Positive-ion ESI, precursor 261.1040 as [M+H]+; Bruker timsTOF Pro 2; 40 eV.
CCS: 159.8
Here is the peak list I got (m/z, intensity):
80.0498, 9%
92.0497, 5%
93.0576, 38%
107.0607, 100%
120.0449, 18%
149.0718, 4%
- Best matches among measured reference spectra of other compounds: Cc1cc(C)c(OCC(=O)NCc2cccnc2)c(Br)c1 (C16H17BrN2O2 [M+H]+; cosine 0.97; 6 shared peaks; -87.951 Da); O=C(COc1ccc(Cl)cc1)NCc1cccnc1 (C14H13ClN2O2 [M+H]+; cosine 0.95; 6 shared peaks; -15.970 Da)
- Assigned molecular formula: C14H13FN2O2
- Identify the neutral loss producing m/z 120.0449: C7H8FNO
- Candidate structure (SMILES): O=C(COc1ccc(F)cc1)NCc1cccnc1
